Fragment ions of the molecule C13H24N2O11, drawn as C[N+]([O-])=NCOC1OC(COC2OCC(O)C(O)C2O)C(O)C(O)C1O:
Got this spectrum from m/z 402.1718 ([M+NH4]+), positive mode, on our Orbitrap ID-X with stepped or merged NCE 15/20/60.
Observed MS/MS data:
major (> 30 %)	295.102	223.092	145.049	115.039	97.028	91.050	85.028	73.039	73.028	69.033	61.039	57.033
moderate (5–30 %)	259.081	133.049	127.039	45.033
